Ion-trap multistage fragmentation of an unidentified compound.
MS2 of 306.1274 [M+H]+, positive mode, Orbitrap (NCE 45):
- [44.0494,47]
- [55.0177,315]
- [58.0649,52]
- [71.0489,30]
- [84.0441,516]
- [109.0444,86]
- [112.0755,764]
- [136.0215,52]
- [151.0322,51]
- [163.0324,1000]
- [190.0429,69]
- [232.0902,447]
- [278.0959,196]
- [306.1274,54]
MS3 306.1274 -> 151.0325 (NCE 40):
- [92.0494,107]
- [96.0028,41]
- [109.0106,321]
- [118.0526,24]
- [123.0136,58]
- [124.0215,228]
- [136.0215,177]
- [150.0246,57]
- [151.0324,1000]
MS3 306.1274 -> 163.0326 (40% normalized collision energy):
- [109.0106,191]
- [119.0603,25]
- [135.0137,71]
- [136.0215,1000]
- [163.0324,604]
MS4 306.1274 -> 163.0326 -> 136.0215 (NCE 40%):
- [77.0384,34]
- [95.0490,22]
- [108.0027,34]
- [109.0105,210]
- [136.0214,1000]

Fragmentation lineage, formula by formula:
C15H20N3O2S+ -(C8H13NO2)-> C7H7N2S+
C15H20N3O2S+ -(C7H13NO2)-> C8H7N2S+ -(CHN)-> C7H6NS+
{"formula": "C15H19N3O2S", "smiles": "COCCCNC(=O)C1CN(c2nc3ccccc3s2)C1"}
